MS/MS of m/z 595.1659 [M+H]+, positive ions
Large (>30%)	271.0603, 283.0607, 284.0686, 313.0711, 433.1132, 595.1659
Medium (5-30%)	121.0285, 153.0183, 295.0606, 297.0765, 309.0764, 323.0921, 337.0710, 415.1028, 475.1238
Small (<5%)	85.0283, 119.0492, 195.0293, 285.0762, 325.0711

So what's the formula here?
C27H30O15
Major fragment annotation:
433.1132 C21H21O10+; 313.0711 C17H13O6+; 284.0686 C16H12O5+; 283.0607 C16H11O5+; 271.0603 C15H11O5+
What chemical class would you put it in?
Flavonoids / Flavonoid glycosides
Natural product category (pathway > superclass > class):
Shikimates and Phenylpropanoids / Flavonoids / Flavones
Q: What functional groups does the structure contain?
phenol; alcohol; glycoside; benzene ring
Best-matching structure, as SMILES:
OC1C(O)C(CO)OC(c2c(O)cc(O)c3c(=O)cc(-c4ccc(O)cc4)oc23)C1OC1OC(CO)C(O)C(O)C1O
Reported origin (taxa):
Cannabis sativa, Trollius ledebouri, Adonis aleppica
MS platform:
Orbitrap ID-X, MSn scans merged into one pseudo-MS2
CE:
stepped or merged NCE 15/20/30/40/60
